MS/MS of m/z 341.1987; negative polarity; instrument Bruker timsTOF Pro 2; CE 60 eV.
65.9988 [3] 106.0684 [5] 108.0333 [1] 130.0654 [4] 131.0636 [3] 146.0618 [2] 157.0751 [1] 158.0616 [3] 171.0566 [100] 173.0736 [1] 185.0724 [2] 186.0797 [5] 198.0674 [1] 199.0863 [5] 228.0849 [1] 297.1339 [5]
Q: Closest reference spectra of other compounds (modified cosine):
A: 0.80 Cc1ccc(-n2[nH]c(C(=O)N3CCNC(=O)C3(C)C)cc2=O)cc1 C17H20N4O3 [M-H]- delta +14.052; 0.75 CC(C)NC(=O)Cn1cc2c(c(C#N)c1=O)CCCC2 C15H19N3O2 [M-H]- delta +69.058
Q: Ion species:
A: [M-H]-
Q: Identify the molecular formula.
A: C19H26N4O2
Q: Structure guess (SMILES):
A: C1(C(C)C)CN(C)CCN1C(=O)c1cc(=O)n(-c2ccc(C)cc2)[nH]1
